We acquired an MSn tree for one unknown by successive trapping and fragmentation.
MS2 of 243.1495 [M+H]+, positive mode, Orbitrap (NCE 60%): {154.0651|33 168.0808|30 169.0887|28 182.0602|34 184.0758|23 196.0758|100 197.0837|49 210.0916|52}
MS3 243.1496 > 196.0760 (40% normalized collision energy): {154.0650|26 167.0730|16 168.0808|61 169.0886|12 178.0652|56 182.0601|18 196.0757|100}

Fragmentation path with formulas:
C15H19N2O+ -(C2H9N)-> C13H10NO+
Formula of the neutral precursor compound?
C15H18N2O
Based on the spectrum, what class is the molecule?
Quinolones and derivatives
Biosynthetic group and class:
Alkaloids > Pseudoalkaloids > Terpenoid alkaloids
Predicted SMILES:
CC=C1C2C=C(C)CC1(N)c1ccc(=O)[nH]c1C2
Compound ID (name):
Huperzine A
